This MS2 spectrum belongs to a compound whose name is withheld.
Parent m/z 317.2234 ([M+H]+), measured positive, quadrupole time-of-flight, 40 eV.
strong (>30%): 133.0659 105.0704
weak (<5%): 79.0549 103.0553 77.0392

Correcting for [M+H]+, the parent compound comes out at 317.2234 - 1.0073 = 316.2161 Da.
Accurate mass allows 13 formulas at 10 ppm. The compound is C19H28N2O2 (+3.3 ppm, 7 rings plus double bonds).
Sub-formulas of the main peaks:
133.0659 C9H9O+, loss of C10H20N2O
105.0704 C8H9+, loss of C11H20N2O2
Which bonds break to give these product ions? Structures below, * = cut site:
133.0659 *C(=O)c1cccc(C)c1C
105.0704 *c1cccc(C)c1C
Formula C19H28N2O2 - structure Cc1cccc(C(=O)N2CCC(N3CCOCC3C)CC2)c1C.
Stereochemistry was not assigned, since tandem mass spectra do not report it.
